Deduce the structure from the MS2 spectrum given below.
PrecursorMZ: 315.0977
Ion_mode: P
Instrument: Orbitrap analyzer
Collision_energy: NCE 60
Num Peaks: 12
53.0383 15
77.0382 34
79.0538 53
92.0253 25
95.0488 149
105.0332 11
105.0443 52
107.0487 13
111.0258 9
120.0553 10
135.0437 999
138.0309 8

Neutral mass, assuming [M+H]+: 315.0977 - 1.0073 = 314.0904 Da.
31 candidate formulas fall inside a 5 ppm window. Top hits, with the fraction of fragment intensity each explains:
C16H14N2O5 +0.5 ppm, 99%
C9H14N8O3S -1.7 ppm, 100%
C13H15FN2O6 -3.2 ppm, 99%
C11H15ClN6O3 +3.2 ppm, 99%
C10H15N6O4P +3.8 ppm, 99%
Candidate C16H14N2O5 preferred (+0.5 ppm, RDBE 11); candidates such as C9H14N8O3S achieve the same coverage only with more heteroatom kinds.
Which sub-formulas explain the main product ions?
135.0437 C8H7O2+, loss of C8H8N2O3; methylenedioxybenzyl or methoxybenzoyl
105.0443 C6H5N2+, loss of C10H10O5
95.0488 C6H7O+, loss of C10H8N2O4
79.0538 C6H7+, loss of C10H8N2O5
77.0382 C6H5+, loss of C10H10N2O5; phenyl
Substructure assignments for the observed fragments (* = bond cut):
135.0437 *C(=O)c1ccccc1OC
95.0488 *C1C2C=CC(O2)C1*
79.0538 *c1ccccc1*
77.0382 *c1ccccc1*
Hence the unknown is COc1ccccc1C(=O)NN1C(=O)C2C3C=CC(O3)C2C1=O, corresponding to C16H14N2O5.
